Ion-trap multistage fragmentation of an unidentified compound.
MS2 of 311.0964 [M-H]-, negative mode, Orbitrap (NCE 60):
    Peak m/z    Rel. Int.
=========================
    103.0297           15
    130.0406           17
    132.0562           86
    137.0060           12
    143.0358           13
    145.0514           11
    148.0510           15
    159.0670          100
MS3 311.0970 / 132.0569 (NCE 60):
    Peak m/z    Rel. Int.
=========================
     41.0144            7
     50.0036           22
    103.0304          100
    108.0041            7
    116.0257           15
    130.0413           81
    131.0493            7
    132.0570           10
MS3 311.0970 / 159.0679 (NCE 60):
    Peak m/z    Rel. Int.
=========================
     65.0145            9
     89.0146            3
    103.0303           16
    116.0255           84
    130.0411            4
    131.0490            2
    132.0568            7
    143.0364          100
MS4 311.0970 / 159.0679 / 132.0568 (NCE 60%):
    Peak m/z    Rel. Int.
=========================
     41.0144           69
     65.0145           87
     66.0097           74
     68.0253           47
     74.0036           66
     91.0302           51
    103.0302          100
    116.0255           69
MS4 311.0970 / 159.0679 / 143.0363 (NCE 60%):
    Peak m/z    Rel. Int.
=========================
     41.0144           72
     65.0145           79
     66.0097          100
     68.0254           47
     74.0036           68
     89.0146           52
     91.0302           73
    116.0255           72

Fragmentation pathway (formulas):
C16H15N4OS-, minus C9H9NOS gives C7H6N3-
C16H15N4OS-, minus C8H8OS gives C8H7N4-, minus CHN gives C7H6N3-
C16H15N4OS-, minus C8H8OS gives C8H7N4-, minus CH4 gives C7H3N4-
1. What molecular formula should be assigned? C16H16N4OS
2. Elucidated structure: CSc1ccc(C(O)CNc2ncnc3ncccc23)cc1
